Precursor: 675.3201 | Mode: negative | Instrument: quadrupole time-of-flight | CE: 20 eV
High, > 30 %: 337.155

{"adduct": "[2M-H]-", "neutral_mass": "338.1630", "formula": "C20H22N2O3"}
